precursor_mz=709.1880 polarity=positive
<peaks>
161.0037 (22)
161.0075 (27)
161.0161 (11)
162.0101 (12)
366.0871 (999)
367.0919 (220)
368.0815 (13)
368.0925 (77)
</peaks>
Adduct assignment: [2M+Na]+
Calculate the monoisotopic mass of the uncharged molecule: 343.0991
Composition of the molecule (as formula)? C17H17N3O3S
What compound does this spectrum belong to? 5-[(2R,4R)-1-(1-benzothiophene-2-carbonyl)-4-methoxypyrrolidin-2-yl]-3-methyl-1,2,4-oxadiazole
Connectivity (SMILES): COC1CC(c2nc(C)no2)N(C(=O)c2cc3ccccc3s2)C1
Instrument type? Bruker timsTOF Pro 2
CE: 60 eV
CCS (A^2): 244.9
